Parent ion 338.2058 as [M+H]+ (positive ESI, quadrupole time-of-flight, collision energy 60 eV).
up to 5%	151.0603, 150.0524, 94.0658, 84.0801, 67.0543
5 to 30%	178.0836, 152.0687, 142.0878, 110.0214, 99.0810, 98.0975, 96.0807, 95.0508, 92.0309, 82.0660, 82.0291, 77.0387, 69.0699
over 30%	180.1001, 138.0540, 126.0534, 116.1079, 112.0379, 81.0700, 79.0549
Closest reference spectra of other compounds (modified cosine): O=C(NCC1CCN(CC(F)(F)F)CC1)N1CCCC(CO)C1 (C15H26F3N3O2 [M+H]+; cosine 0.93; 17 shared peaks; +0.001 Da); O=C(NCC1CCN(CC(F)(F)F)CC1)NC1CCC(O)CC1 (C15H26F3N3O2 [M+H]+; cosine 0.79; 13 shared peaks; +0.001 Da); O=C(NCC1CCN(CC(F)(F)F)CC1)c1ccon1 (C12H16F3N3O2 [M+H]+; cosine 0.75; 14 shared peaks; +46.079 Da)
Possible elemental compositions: C15H26F3N3O2 (+2.4 ppm), C13H31N5OS2 (+4.5 ppm), C18H25F2N3O (+5.8 ppm), C12H27N5O6 (+7.1 ppm); 26 CHNOPSFCl formulas within 10 ppm
Which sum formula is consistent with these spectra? C15H26F3N3O2
Elucidated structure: O=C(NCC1CCN(CC(F)(F)F)CC1)N1CCC(CO)CC1
